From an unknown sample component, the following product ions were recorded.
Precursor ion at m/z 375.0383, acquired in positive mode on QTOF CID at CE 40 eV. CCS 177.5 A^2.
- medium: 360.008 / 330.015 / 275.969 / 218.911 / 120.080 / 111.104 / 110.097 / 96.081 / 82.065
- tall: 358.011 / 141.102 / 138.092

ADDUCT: [M+H]+
NEUTRAL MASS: 374.0300
PRECURSOR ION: C14H20BrN2O3S+
FRAGMENTS: 358.011 C14H17BrNO3S+; 141.102 C7H13N2O+; 138.092 C8H12NO+
NEUTRAL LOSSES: H3N (ammonia) to 358.011
FORMULA: C14H19BrN2O3S
RDBE: 6
GROUPS: amide; tertiary amine; benzene ring; piperidine; aryl bromide
SMILES: NC(=O)C1CCN(CCS(=O)(=O)c2ccc(Br)cc2)CC1
